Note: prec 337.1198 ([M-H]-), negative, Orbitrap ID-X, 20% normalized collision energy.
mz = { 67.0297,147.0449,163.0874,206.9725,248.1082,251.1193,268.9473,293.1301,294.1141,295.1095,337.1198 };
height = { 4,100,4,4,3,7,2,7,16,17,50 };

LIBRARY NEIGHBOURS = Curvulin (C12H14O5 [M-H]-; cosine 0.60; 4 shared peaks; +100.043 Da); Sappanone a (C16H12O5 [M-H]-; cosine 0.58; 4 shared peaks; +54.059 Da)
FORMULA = C19H18N2O4
NEUTRAL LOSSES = CHNO (isocyanic acid) to 294.1141; CO2 (carbon dioxide) to 293.1301
RDBE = 12
SMILES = CCC(=O)Nc1ccc(NC(=O)CC2OC(=O)c3ccccc32)cc1
